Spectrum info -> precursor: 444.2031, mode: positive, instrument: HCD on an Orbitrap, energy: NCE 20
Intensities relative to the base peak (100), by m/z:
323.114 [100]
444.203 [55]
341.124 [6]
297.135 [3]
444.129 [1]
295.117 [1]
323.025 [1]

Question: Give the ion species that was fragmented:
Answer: [M+H]+
Question: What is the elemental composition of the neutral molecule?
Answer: C25H25N5O3
Question: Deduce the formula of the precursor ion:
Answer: C25H26N5O3+
Question: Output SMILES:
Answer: COc1ccc(-c2cc3nc4c(c(=O)n3[nH]2)CCN(C(=O)Nc2ccc(C)cc2C)C4)cc1
